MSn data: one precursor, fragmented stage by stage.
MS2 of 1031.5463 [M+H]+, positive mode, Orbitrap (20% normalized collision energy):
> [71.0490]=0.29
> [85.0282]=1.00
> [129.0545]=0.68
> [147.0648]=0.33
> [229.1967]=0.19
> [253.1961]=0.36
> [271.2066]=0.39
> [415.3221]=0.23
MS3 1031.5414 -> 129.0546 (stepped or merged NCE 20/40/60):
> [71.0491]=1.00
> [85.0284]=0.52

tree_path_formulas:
C51H83O21+ -(C45H74O18)-> C6H9O3+
Which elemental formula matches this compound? C51H82O21. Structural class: Steroids and steroid derivatives / Steroidal glycosides. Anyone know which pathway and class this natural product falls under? Terpenoids; Steroids. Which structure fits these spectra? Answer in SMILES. CC1=C(CCC(C)COC2OC(CO)C(O)C(O)C2O)OC2CC3C4CC=C5CC(OC6OC(CO)C(OC7OC(C)C(O)C(O)C7O)C(O)C6OC6OC(C)C(O)C(O)C6O)CCC5(C)C4CCC3(C)C12. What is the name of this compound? Pseudoprotodioscin. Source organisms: Smilax china, Dioscorea panthaica and 9 more.
